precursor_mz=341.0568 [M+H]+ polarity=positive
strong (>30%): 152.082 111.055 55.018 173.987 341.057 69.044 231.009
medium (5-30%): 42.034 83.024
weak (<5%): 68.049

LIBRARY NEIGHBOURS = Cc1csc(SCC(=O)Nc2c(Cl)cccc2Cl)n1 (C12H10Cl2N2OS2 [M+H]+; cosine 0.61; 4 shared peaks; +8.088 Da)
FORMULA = C14H14Cl2N4O2
SMILES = Cc1noc(C2CN(CC(=O)Nc3ccc(Cl)c(Cl)c3)C2)n1
INSTRUMENT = Orbitrap ID-X
COLLISION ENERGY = merged NCE 20/30/60
